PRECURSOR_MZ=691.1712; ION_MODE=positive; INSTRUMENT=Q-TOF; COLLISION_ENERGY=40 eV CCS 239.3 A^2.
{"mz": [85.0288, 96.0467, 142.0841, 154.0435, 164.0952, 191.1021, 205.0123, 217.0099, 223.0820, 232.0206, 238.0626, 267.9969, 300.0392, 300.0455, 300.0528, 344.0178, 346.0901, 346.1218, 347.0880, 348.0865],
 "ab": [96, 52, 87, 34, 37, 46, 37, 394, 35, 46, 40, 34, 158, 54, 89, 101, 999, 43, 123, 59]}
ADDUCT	[2M+H]+
NEUTRAL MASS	345.0817
FORMULA	C13H19N3O4S2
RDBE	6
SMILES	CCOC1CC1C(=O)N1CCc2nc(NS(C)(=O)=O)sc2C1
